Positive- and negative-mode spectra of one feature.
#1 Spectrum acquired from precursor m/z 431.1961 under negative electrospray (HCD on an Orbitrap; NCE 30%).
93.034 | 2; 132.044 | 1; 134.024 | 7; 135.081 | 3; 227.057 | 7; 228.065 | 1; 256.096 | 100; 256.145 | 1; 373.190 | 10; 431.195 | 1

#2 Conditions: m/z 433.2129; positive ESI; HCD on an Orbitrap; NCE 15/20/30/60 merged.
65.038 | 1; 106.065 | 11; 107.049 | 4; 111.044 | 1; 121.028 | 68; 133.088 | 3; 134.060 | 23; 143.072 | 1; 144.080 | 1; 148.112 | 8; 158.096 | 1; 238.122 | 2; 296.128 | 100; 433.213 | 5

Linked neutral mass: 432.2034 from 431.1961 as [M-H]-; 432.2056 from 433.2129 as [M+H]+
What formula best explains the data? C26H28N2O4. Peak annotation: from the [M-H]- precursor, 373.190 C24H25N2O2-; 256.096 C15H14NO3-; 227.057 C13H9NO3-; 134.024 C7H4NO2-. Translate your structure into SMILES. CCOc1ccccc1NC(=O)c1ccc(OCC(=O)Nc2ccccc2C(C)C)cc1.
